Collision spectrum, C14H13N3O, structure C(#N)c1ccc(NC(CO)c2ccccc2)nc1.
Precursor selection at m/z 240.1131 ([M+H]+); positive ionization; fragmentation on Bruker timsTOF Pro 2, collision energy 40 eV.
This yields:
[77.0401[230] C6H5+; 79.0556[52] C6H7+; 91.0554[70] C7H7+; 93.0457[20] C5H5N2+; 102.0474[22] C8H6+; 103.0302[152] C6H3N2+; 103.0553[999] C8H7+; 120.0565[302] C6H6N3+; 121.0644[73] C8H9O+]
